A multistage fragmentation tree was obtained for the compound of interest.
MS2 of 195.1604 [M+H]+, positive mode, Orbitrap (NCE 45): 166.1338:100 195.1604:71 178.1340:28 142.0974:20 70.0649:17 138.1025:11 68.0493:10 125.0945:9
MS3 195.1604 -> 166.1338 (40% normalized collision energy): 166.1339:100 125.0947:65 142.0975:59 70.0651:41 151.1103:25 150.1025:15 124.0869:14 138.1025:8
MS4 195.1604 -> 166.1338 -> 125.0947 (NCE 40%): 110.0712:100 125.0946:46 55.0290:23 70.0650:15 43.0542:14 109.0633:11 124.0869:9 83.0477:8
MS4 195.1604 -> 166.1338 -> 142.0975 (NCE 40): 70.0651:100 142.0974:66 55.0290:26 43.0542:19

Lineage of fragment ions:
C10H19N4+ -(CH3N)-> C9H16N3+ -(C3H5)-> C6H11N3+
Question: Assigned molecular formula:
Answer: C10H18N4
Question: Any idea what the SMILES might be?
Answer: CC(C)c1nnc2n1CC(CN)CC2
